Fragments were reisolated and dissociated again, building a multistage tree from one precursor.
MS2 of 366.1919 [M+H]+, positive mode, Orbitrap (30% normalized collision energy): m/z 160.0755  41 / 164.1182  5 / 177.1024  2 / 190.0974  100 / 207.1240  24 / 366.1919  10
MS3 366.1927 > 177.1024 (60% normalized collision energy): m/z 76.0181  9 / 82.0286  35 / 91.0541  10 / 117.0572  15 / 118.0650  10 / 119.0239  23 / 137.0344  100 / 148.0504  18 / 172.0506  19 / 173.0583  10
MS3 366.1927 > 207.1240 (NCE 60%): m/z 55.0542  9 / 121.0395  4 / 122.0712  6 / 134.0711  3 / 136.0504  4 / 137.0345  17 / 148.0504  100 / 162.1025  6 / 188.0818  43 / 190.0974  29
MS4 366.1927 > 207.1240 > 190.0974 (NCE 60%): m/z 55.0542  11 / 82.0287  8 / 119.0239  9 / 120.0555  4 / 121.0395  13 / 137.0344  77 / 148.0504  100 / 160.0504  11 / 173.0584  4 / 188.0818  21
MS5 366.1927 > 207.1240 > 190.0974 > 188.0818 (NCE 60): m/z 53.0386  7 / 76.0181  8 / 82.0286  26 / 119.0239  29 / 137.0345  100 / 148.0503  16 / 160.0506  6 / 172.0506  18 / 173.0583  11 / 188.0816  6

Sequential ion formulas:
C20H24N5O2+ -(C10H11N3O)-> C10H13N2O+
C20H24N5O2+ -(C10H9NO)-> C10H15N4O+ -(H3N)-> C10H12N3O+ -(H2)-> C10H10N3O+
Formula	C20H23N5O2
Smiles	n1cc(NC(=O)NC2CC(=O)N(c3ccccc3)C2)ccc1N1CCCC1
